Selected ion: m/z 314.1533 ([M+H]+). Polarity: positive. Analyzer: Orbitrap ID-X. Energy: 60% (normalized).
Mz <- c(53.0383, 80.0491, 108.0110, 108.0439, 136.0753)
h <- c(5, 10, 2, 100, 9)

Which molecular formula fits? C14H23N3O3S
Elucidated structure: CCOc1ccc(CN2CCN(S(=O)(=O)CC)CC2)cn1
Name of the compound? 1-(ETHANESULFONYL)-4-[(6-ETHOXYPYRIDIN-3-YL)METHYL]PIPERAZINE
